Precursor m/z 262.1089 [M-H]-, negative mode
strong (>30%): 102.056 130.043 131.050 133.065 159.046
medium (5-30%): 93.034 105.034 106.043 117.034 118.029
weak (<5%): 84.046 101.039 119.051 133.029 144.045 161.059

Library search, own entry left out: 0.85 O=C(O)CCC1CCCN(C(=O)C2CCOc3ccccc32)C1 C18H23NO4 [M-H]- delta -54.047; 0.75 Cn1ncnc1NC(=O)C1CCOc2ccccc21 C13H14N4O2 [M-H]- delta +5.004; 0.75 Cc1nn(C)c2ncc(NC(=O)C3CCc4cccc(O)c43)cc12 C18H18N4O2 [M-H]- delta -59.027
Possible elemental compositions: C14H17NO4 (+1.6 ppm), C15H13N5 (-3.5 ppm), C9H18ClN5O2 (+4.8 ppm), C15H18FNS (+6.8 ppm), C12H14FN5O (-7.8 ppm); 14 CHNOPSFCl formulas within 10 ppm
Which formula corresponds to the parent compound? C14H17NO4
Structural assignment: CCN(CC(=O)O)C(=O)C1CCOc2ccccc21
Instrument: Bruker timsTOF Pro 2
Energy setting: 60 eV
Collision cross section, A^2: 162.9
